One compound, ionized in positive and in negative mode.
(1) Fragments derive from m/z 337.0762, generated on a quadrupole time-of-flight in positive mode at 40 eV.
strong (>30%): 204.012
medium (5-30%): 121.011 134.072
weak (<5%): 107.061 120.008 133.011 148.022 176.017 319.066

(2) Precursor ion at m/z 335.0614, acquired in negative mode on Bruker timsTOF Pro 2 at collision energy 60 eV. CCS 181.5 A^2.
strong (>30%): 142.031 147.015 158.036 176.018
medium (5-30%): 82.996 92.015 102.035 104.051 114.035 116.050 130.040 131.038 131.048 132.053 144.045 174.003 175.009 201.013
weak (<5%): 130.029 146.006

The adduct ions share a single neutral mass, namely 336.0689 from 337.0762 as [M+H]+, 336.0687 from 335.0614 as [M-H]-.
Formula:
C17H12N4O2S
Which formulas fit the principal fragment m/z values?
from the [M+H]+ precursor, 204.012 C10H6NO2S+; 148.022 C8H6NS+; 134.072 C7H8N3+
SMILES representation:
O=C(Nc1ccc2[nH]ncc2c1)c1ccc(-c2cccs2)[nH]c1=O
